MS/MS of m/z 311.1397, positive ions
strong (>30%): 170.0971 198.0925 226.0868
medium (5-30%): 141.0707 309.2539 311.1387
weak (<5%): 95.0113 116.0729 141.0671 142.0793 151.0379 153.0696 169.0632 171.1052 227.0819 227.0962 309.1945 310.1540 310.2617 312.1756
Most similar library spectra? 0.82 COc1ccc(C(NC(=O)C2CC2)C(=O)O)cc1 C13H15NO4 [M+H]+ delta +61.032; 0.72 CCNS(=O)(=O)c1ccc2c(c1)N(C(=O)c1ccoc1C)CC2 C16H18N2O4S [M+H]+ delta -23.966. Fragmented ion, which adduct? [M+H-NH3]+. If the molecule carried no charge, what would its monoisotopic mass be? 327.1583. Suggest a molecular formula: C18H21N3O3. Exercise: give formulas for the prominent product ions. 227.0962 C14H13NO2+; 226.0868 C14H12NO2+; 198.0925 C13H12NO+; 170.0971 C12H12N+; 141.0707 C11H9+; 141.0671 C6H9N2O2+. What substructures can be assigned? amide; benzene ring. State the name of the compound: N-(carbamoylmethyl)-N-ethyl-2-[2-(naphthalen-1-yl)acetamido]acetamide. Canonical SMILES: CCN(CC(N)=O)C(=O)CNC(=O)Cc1cccc2ccccc12. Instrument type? Bruker timsTOF Pro 2. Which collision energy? 20 eV. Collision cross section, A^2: 170.1.
